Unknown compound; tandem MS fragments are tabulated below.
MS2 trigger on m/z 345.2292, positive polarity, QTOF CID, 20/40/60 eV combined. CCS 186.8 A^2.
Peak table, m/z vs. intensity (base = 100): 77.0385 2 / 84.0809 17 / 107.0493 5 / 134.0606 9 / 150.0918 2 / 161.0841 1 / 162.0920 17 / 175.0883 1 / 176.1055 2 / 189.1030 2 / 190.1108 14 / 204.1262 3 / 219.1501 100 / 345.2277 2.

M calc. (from [M+H]+): 345.2292 - 1.0073 = 344.2219 Da
Taking C19H28N4O2 from the 24 candidates at 10 ppm (+2.0 ppm error, RDBE 8).
The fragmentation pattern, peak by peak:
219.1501 C13H19N2O+, loss of C6H10N2O
190.1108 C11H14N2O+, loss of C8H15N2O
162.0920 C10H12NO+, loss of C9H17N3O
134.0606 C8H8NO+, loss of C11H21N3O
107.0493 C7H7O+, loss of C12H22N4O
84.0809 C5H10N+, loss of C14H19N3O2
Likely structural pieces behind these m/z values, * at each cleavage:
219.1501 *C(C)N1CCN(c2cccc(OC)c2)CC1
190.1108 *N1CCN(c2cccc(OC)c2)CC1
107.0493 *c1cccc(OC)c1
Result: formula C19H28N4O2, SMILES COc1cccc(N2CCN(C(C)c3nnc(CC(C)C)o3)CC2)c1
